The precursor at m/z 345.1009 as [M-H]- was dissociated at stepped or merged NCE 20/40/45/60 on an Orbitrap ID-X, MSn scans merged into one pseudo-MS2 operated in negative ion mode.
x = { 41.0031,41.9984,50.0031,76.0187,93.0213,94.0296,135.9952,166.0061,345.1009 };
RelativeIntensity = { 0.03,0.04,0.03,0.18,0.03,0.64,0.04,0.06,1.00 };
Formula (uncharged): C18H19ClN2O3
Seeing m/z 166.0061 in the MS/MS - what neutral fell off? C10H13NO2
Can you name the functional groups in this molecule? amide, benzene ring, pyridine, aryl chloride
What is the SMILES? O=C(NCc1ccc(Cl)cc1)c1ccc(OCC2CCCO2)nc1
